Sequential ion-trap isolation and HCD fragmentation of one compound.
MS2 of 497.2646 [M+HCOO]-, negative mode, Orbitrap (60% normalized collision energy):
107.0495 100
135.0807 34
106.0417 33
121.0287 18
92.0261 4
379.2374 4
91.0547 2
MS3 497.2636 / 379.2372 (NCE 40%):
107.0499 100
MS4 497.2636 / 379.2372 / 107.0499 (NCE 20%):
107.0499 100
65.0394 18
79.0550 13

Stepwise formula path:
C28H37N2O6-, minus C4H6O4 gives C24H31N2O2-, minus C17H24N2O gives C7H7O-
- Which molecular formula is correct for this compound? C27H36N2O4
- Putative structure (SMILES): CCOc1cc(CC(=O)NC(CC(C)C)c2ccccc2N2CCCCC2)ccc1C(=O)O
- Which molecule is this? Repaglinide
- Taxa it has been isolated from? Salvia regla
